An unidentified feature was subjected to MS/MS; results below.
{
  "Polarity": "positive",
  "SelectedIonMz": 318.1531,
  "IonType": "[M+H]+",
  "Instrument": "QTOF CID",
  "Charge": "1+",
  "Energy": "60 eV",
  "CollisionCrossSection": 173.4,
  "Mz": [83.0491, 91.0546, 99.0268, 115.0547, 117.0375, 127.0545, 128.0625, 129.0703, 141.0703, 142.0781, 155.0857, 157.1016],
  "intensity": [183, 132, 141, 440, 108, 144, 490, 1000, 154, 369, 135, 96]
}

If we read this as [M+H]+, the neutral should be 318.1531 - 1.0073 = 317.1458 Da.
36 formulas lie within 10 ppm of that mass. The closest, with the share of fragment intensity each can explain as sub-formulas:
C9H25FN5O2PS +2.4 ppm, 96%
C18H23NO2S +2.8 ppm, 100%
C15H19N5O3 -9.4 ppm, 93%
Fragment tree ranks C18H23NO2S first (+2.8 ppm, RDBE 8).
Product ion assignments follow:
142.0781 C11H10+, loss of C7H14NO2S
129.0703 C10H9+, loss of C8H15NO2S
128.0625 C10H8+, loss of C8H16NO2S
115.0547 C9H7+, loss of C9H17NO2S
83.0491 C5H7O+, loss of C13H17NOS
Explained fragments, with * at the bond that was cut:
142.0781 *C1C2CCc3ccccc3C12
129.0703 *C1CCc2ccccc2C1*
128.0625 *C1CCc2ccccc2C1*
Record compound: N-({1H,1aH,2H,3H,7bH-cyclopropa[a]naphthalen-1-yl}methyl)-4-hydroxythiane-4-carboxamide [C18H23NO2S] O=C(NCC1C2CCc3ccccc3C21)C1(O)CCSCC1
